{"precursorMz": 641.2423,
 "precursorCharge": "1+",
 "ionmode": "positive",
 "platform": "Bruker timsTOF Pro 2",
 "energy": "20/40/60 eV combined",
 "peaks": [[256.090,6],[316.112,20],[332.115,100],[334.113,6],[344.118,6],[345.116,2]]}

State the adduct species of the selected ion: [2M+Na]+. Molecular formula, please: C13H19N5O2S. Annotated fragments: 332.115 C13H19N5NaO2S+.
